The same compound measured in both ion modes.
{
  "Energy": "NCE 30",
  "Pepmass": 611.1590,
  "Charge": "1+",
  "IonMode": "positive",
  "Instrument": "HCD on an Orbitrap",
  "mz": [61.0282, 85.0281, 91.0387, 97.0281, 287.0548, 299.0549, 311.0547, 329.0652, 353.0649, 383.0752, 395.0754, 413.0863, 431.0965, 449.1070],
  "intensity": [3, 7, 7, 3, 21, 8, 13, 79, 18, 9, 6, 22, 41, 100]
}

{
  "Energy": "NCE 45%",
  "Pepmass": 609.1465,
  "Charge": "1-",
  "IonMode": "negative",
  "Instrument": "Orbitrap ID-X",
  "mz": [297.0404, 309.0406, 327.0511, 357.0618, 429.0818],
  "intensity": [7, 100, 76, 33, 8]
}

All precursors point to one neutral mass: 610.1517 from 611.1590 as [M+H]+, 610.1538 from 609.1465 as [M-H]-.
Provide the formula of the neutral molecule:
C27H30O16
Which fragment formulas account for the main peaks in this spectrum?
from the [M+H]+ precursor, 449.1070 C21H21O11+; 431.0965 C21H19O10+; 413.0863 C21H17O9+; 329.0652 C17H13O7+; 287.0548 C15H11O6+
Metabolite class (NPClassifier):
Shikimates and Phenylpropanoids / Flavonoids / Flavones
Which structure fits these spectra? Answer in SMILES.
O=c1cc(-c2ccc(O)c(O)c2)oc2c(C3OC(CO)C(O)C(O)C3OC3OC(CO)C(O)C(O)C3O)c(O)cc(O)c12
Which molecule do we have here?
2''-O-beta-L-galactopyranosylorientin
